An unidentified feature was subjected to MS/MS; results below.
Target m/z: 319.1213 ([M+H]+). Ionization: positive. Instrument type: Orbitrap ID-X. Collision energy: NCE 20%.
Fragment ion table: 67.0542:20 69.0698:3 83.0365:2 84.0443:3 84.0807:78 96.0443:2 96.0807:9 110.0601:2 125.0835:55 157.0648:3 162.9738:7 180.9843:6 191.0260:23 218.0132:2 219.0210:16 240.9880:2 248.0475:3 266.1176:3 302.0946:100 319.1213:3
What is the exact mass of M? 318.1135
For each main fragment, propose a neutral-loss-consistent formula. 302.0946 C17H17ClNO2+, 191.0260 C11H8ClO+, 125.0835 C7H11NO+, 84.0807 C5H10N+, 67.0542 C5H7+
Which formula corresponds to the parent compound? C17H19ClN2O2
Functional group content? amide; primary amine; benzene ring; aryl chloride
Candidate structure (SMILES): NC(CNC(=O)COc1ccc(Cl)c2ccccc12)C1CC1
